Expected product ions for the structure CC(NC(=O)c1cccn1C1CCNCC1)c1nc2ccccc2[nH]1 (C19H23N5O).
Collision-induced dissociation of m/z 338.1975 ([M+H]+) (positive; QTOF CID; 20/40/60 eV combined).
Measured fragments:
+++ [above 30% of base peak] | 145.076	82.065
++ [5-30%] | 338.198	320.187	188.082	177.103	162.103	80.049
Ion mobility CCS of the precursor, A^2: 186.1
